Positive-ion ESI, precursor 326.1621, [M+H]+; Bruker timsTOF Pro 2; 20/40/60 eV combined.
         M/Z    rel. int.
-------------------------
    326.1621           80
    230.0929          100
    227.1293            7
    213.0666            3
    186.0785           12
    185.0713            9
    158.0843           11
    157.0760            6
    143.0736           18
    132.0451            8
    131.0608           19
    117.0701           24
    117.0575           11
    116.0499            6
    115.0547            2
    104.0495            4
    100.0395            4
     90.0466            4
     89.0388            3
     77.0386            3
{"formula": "C17H19N5O2", "smiles": "Cc1cc(C)n(Cc2cccc(-c3noc(CCC(N)=O)n3)c2)n1", "name": "3-(3-{3-[(3,5-dimethyl-1H-pyrazol-1-yl)methyl]phenyl}-1,2,4-oxadiazol-5-yl)propanamide"}
